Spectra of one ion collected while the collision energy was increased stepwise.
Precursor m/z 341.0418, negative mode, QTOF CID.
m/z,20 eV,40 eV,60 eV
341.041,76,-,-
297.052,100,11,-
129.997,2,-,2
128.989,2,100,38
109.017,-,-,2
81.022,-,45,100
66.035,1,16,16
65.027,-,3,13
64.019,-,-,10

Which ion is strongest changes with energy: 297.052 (C13H11F2N2O2S-) at the low end, 81.022 (C4H3NO-) at the high end.
{"adduct": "[M-H]-", "fragments": "297.052 C13H11F2N2O2S-, 128.989 C4H3NO2S-, 81.022 C4H3NO-, 66.035 C4H4N-, 65.027 C4H3N-", "formula": "C14H12F2N2O4S", "smiles": "O=C(O)c1cc(S(=O)(=O)N2Cc3ccccc3C(F)(F)C2)c[nH]1"}
